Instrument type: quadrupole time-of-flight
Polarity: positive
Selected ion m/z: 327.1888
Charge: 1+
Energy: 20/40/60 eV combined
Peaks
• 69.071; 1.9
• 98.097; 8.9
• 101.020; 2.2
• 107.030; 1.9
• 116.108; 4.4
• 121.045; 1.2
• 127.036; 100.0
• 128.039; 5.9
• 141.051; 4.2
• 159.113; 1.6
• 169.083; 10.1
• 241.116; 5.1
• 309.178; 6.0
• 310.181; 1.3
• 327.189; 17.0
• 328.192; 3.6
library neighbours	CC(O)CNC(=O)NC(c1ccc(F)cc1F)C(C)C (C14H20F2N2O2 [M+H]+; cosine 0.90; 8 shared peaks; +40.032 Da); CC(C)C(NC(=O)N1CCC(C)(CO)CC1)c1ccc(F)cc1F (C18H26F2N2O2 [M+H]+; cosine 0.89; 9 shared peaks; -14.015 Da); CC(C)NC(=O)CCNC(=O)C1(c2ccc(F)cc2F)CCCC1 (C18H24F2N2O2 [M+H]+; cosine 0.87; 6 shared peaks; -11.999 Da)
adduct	[M+H]+
formula	C17H24F2N2O2
name	N-[1-(2,4-difluorophenyl)-2-methylpropyl]-3-(2-hydroxypropan-2-yl)azetidine-1-carboxamide
smiles	CC(C)C(NC(=O)N1CC(C(C)(C)O)C1)c1ccc(F)cc1F
